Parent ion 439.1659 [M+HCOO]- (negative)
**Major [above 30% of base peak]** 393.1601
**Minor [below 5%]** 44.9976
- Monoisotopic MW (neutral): 394.1675
- What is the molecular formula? C18H26N4O4S
- Which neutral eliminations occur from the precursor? CH2O2 (formic acid from the adduct) to 393.1601
- Resolved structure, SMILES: CC(C)C(=O)Nc1cc(C(=O)N2CCN(C3CCS(=O)(=O)C3)CC2)ccn1
- Instrument: Orbitrap ID-X
- Which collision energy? 15% (normalized)
